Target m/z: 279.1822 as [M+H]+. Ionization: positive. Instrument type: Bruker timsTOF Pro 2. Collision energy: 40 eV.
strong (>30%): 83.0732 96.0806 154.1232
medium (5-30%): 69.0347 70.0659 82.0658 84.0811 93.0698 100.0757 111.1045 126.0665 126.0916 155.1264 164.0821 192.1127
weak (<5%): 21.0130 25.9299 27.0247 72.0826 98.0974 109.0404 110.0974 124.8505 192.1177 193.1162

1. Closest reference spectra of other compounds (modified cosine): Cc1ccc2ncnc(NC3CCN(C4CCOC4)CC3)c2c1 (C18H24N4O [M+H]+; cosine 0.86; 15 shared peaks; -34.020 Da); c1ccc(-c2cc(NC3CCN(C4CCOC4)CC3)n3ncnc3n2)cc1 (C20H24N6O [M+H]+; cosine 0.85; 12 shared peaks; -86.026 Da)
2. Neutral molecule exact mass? 278.1743
3. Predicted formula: C14H22N4O2
4. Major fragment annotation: 154.1232 C9H16NO+; 126.0916 C7H12NO+; 96.0806 C6H10N+; 84.0811 C5H10N+; 83.0732 C5H9N+
5. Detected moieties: methoxy; tertiary amine; piperidine; pyrimidine
6. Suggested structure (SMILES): COc1ccnc(NC2CCN(C3CCOC3)CC2)n1
7. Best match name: 4-methoxy-N-[1-(oxolan-3-yl)piperidin-4-yl]pyrimidin-2-amine
